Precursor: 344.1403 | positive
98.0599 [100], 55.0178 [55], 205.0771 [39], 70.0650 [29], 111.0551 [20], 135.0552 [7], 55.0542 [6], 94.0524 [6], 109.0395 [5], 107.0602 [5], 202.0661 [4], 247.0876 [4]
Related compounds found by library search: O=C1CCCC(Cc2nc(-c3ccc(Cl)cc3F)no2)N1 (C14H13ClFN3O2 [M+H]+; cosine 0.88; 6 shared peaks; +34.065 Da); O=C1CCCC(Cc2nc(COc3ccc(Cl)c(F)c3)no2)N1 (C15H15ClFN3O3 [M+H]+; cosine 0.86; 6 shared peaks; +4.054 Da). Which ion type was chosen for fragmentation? [M+H]+. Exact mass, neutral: 343.1332. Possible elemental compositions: C16H20F3N3S (+0.1 ppm), C18H18FN3O3 (-0.6 ppm), C20H22ClNO2 (-2.6 ppm), C14H27Cl2NO4 (+3.8 ppm), C15H19F2N3O4 (-3.9 ppm); 30 CHNOPSFCl formulas within 5 ppm. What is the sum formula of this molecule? C18H18FN3O3. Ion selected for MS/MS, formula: C18H19FN3O3+. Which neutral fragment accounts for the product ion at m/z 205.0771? C7H9NO2. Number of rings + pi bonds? 11. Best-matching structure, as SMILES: O=C(CC1CCCC(=O)N1)Nc1ccc(Oc2ccccc2F)nc1. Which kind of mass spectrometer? Orbitrap ID-X. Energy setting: NCE 60.
